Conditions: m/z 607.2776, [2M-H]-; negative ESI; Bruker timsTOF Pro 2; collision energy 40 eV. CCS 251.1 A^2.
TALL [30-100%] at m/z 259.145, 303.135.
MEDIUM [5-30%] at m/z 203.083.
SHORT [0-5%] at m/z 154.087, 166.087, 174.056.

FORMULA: C16H20N2O4
SMILES: CC(C)CN1CC(C(=O)Nc2cccc(C(=O)O)c2)CC1=O
